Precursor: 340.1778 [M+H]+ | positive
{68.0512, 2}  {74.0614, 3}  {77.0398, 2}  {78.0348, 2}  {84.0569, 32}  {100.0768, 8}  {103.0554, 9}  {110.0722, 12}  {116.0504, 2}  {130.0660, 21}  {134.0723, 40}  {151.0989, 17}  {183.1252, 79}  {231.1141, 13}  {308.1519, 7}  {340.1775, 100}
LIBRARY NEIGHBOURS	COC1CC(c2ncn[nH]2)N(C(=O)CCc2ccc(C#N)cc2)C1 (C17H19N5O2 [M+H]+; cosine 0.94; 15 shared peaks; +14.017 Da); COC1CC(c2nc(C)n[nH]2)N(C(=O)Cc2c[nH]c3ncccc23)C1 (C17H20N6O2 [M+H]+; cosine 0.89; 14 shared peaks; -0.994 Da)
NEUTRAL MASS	339.1695
CANDIDATE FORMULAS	C18H21N5O2 (+2.9 ppm), C10H22F5N5O2 (+3.4 ppm), C13H19F2N9 (-7.7 ppm); 32 CHNOPSFCl formulas within 10 ppm
FORMULA	C18H21N5O2
FRAGMENTS	183.1252 C8H15N4O+, 151.0989 C7H11N4+, 134.0723 C7H8N3+, 130.0660 C9H8N+, 84.0569 C3H6N3+
SMILES	COC1CC(c2nc(C)n[nH]2)N(C(=O)CCc2ccc(C#N)cc2)C1
INSTRUMENT	Bruker timsTOF Pro 2
COLLISION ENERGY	20/40/60 eV combined
CCS	174.8
